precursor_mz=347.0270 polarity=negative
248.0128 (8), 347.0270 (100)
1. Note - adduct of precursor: [M-H]-
2. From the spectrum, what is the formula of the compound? C14H12N4O3S2
3. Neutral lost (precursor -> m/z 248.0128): C4H5NS
4. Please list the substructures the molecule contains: amide, sulfonamide, benzene ring, pyrazole, thiazole
5. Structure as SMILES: Cc1ncc(C(=O)NS(=O)(=O)c2cnn(-c3ccccc3)c2)s1
6. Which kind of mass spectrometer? Orbitrap ID-X
7. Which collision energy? NCE 20
